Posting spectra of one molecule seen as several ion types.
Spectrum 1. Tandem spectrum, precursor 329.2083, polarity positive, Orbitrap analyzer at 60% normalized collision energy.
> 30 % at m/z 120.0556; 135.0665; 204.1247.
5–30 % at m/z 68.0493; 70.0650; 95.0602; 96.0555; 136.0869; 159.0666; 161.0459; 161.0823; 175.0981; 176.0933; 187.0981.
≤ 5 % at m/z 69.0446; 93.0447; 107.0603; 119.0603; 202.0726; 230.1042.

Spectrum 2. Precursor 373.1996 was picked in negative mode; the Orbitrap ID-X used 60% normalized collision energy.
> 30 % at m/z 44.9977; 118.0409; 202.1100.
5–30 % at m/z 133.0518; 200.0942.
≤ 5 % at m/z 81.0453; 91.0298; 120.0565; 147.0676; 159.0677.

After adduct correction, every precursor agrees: 328.2010 from 329.2083 as [M+H]+, 328.2014 from 373.1996 as [M+HCOO]-.
Question: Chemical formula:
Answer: C17H24N6O
Question: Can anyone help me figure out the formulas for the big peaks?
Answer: from the [M+H]+ precursor, 204.1247 C10H14N5+; 176.0933 C8H10N5+; 175.0981 C9H11N4+; 135.0665 C6H7N4+; 120.0556 C6H6N3+
Question: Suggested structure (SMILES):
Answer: CC1CCCC1NC(=O)N1CCC(Nc2ccc3nccn3n2)C1
